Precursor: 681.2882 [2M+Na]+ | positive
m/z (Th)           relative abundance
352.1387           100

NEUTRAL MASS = 329.1488
FORMULA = C16H19N5O3
FRAGMENTS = 352.1387 C16H19N5NaO3+
INSTRUMENT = Bruker timsTOF Pro 2
COLLISION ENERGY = 20/40/60 eV combined
CCS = 271.8
